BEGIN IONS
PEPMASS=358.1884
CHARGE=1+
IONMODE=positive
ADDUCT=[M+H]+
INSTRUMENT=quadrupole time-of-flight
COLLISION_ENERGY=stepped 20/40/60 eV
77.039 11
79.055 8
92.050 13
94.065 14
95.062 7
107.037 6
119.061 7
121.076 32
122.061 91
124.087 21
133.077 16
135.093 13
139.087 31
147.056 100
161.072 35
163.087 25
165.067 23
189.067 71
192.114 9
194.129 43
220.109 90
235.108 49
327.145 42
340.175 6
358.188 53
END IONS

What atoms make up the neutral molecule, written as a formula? C18H23N5O3. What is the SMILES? COc1cccc(CNC(=O)C2CCC(=O)N(C)C2c2ccnn2C)n1.
